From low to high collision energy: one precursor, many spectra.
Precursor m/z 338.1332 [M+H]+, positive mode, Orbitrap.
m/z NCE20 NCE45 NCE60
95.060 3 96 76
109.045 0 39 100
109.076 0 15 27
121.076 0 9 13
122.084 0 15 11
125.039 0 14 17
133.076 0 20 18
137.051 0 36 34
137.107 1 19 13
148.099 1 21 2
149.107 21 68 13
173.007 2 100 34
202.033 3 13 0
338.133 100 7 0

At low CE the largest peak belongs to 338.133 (C16H21FN3O2S+); by high CE, 109.045 (C7H6F+) is largest.
- So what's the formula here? C16H20FN3O2S
- Give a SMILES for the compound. Cc1cc(F)ccc1S(=O)(=O)N1CCCC(c2cnn(C)c2)C1
